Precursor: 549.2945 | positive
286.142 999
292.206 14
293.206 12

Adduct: [2M+Na]+
Neutral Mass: 263.1521
Formula: C15H21NO3
Fragments: 286.142 C15H21NNaO3+
Instrument: Bruker timsTOF Pro 2
Collision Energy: stepped 20/40/60 eV
Ccs: 232.4
